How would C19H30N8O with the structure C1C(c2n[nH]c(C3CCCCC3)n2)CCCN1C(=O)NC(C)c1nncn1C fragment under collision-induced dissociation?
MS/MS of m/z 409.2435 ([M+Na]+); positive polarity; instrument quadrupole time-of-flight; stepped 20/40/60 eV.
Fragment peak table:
Strong [>30%]: m/z 409.246 [C19H30N8NaO+]; 175.059 [C6H8N4NaO+]
Medium [5-30%]: m/z 257.174 [C13H22N4Na+]; 257.182; 165.023; 171.075; 216.143; 313.050; 97.078; 137.091
Weak [<5%]: m/z 137.041; 327.201 [C14H24N8Na+]; 165.019; 120.047; 234.040
Collision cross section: 200.5
